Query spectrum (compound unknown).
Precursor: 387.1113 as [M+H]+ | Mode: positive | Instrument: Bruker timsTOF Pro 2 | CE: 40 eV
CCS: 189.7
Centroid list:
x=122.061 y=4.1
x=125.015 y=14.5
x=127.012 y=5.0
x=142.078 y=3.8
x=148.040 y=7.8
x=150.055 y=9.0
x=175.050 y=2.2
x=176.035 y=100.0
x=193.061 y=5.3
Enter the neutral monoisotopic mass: 386.1033
Ion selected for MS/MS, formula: C20H20ClN2O4+
Q: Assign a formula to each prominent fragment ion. 193.061 C9H9N2O3+; 176.035 C9H6NO3+; 150.055 C8H8NO2+; 148.040 C8H6NO2+; 142.078 C11H10+; 125.015 C7H6Cl+; 122.061 C7H8NO+
Annotate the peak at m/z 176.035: C9H6NO3+
Determine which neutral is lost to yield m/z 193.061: C11H11ClO
What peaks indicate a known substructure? 125.015 = chlorobenzyl
Molecular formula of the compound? C20H19ClN2O4
Unsaturation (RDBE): 12
Please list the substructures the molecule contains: amide, lactam, benzene ring, aryl chloride
Suggested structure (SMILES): O=C1COc2cc(C(=O)NC3(Cc4ccc(Cl)cc4)CCOC3)ccc2N1
Proposed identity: N-{3-[(4-chlorophenyl)methyl]oxolan-3-yl}-3-oxo-3,4-dihydro-2H-1,4-benzoxazine-7-carboxamide
